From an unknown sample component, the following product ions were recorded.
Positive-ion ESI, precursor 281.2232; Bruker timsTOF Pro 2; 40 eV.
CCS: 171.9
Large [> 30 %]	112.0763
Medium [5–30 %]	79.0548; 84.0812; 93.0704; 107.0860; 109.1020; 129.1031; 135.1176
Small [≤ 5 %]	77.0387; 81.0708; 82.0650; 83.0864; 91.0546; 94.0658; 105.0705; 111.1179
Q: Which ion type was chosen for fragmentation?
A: [M+H]+
Q: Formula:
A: C16H28N2O2
Q: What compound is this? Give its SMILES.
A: CC(CC(=O)N1CCC(C(N)=O)CC1)C1CCCCC1
Q: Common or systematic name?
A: 1-(3-cyclohexylbutanoyl)piperidine-4-carboxamide
